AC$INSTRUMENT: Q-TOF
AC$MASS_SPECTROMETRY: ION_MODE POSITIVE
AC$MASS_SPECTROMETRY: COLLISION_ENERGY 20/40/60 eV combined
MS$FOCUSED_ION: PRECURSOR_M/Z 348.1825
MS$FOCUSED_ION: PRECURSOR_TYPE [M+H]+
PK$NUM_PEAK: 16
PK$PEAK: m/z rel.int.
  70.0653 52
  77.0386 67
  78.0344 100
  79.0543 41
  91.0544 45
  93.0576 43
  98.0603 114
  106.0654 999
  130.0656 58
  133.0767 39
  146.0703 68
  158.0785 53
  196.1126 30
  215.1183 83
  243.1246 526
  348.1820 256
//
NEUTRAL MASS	347.1746
PRECURSOR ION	C20H22N5O+
FRAGMENTS	243.1246 C13H15N4O+, 146.0703 C8H8N3+, 106.0654 C7H8N+, 98.0603 C5H8NO+, 78.0344 C5H4N+
DIAGNOSTIC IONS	77.0386 = phenyl
FORMULA	C20H21N5O
RDBE	13
GROUPS	amide; benzene ring; pyridine
SMILES	C1CC1N(C(=O)Cn1cc(-c2ccccc2)nn1)C(C)c1cccnc1
